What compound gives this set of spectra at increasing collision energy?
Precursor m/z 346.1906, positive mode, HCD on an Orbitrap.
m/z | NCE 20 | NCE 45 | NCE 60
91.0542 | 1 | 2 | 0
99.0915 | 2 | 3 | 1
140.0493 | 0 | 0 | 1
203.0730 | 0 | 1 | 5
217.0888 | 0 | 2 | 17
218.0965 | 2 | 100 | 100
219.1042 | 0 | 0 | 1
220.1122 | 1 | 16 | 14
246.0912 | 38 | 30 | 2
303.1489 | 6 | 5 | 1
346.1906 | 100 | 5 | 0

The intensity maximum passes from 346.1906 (C22H24N3O+) at low energy to 218.0965 (C16H12N+) at high energy.
Question: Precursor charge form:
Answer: [M+H]+
Question: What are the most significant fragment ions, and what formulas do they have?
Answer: 246.0912 C17H12NO+, 220.1122 C16H14N+, 218.0965 C16H12N+, 217.0888 C16H11N+
Question: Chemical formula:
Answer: C22H23N3O
Question: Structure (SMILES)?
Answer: Cc1cccc(-c2cc(C(=O)N3CCN(C)CC3)c3ccccc3n2)c1
Question: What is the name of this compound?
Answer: 2-(3-methylphenyl)-4-[(4-methyl-1-piperazinyl)carbonyl]quinoline
